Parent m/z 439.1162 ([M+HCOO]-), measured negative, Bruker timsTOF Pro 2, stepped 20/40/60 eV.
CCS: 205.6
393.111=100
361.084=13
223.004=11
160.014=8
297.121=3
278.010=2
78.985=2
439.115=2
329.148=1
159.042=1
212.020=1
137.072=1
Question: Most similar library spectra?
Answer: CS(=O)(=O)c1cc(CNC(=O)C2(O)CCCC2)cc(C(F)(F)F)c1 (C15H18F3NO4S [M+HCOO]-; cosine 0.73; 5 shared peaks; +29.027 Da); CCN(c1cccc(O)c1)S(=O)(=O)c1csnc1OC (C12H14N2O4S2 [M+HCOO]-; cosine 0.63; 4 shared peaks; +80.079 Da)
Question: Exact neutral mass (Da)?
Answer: 394.1174
Question: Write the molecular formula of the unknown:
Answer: C16H21F3N2O4S
Question: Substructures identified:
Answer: amide; sulfone; methoxy; secondary amine; benzene ring; piperidine; trifluoromethyl
Question: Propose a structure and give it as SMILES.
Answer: COC1CNCCC1C(=O)NCc1cc(C(F)(F)F)cc(S(C)(=O)=O)c1
